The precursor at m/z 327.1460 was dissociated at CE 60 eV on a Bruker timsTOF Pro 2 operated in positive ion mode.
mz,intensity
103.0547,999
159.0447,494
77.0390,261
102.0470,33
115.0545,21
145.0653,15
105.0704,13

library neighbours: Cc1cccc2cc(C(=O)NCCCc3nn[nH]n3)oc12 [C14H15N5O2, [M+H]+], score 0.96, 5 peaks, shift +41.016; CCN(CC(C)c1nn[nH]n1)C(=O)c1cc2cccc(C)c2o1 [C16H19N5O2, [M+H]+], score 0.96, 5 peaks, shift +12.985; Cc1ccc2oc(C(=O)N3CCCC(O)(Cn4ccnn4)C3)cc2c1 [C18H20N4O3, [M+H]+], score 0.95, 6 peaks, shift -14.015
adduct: [M+H]+
formula: C17H18N4O3
precursor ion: C17H19N4O3+
smiles: n1nccn1CC1(O)CCN(C(=O)c2cc3cc(C)ccc3o2)C1
